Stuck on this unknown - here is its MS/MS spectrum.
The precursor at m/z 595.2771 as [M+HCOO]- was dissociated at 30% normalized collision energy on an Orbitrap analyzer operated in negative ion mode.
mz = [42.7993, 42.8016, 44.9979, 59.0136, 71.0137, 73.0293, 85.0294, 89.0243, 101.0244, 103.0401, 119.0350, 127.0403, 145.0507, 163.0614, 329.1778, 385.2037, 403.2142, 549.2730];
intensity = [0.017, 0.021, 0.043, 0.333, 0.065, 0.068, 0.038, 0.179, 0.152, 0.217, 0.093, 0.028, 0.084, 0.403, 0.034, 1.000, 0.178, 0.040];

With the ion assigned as [M+HCOO]-, the free molecule has mass 595.2771 - 44.9982 = 550.2789.
Q: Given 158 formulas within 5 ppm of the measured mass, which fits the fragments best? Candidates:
C26H43FO11 -0.1 ppm, 99%
C28H46ClF2O4P -0.2 ppm, 99%
C30H46O5S2 +0.4 ppm, 99%
C30H38N4O6 -0.4 ppm, 99%
C29H42O10 +2.0 ppm, 99%
Tied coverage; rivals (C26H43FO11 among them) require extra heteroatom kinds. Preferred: C29H42O10, +2.0 ppm, RDBE 9.
Main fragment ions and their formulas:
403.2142 C23H31O6-, loss of C7H12O6
385.2037 C23H29O5-, loss of C7H14O7
163.0614 C6H11O5-, loss of C24H32O7
103.0401 C4H7O3-, loss of C26H36O9
101.0244 C4H5O3-, loss of C26H38O9
89.0243 C3H5O3-, loss of C27H38O9
59.0136 C2H3O2-, loss of C28H40O10; acetate or sugar cross-ring ion
What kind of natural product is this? Terpenoids > Steroids > Cardenolides
Source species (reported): Convallaria majalis, Antiaris toxicaria, Streblus asper, Convallaria keiskei
Assigned: Convallatoxin / C29H42O10 / CC1OC(OC2CCC3(C=O)C4CCC5(C)C(C6=CC(=O)OC6)CCC5(O)C4CCC3(O)C2)C(O)C(O)C1O
The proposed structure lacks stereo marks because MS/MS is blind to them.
